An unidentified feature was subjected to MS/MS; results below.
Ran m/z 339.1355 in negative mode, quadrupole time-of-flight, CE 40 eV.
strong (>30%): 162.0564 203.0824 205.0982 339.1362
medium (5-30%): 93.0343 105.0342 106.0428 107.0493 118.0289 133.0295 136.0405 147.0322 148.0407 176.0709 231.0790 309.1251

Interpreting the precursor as [M-H]- gives M = 339.1355 + 1.0073, i.e. 340.1428 Da.
At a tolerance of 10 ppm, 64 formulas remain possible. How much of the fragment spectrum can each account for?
C12H20N8O2S -0.6 ppm, 100%
C19H20N2O4 +1.4 ppm, 100%
C16H21FN2O5 -2.0 ppm, 100%
Coverage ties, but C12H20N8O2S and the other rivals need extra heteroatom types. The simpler C19H20N2O4 is right (+1.4 ppm; RDBE 11).
MS2 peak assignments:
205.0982 C11H13N2O2-, loss of C8H6O2
203.0824 C11H11N2O2-, loss of C8H8O2
162.0564 C9H8NO2-, loss of C10H11NO2
148.0407 C8H6NO2-, loss of C11H13NO2
133.0295 C8H5O2-, loss of C11H14N2O2
107.0493 C7H7O-, loss of C12H12N2O3
93.0343 C6H5O-, loss of C13H14N2O3
Parts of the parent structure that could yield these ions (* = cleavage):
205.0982 *N1CCN(C(=O)c2cccc(O)c2)CC1
203.0824 *N1CCN(C(=O)c2cccc(O)c2)CC1
133.0295 *C(=O)C1CC1c1ccco1
107.0493 *C1CC1c1ccco1
Taken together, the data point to O=C(c1cccc(O)c1)N1CCN(C(=O)C2CC2c2ccco2)CC1 (C19H20N2O4).
Stereochemistry: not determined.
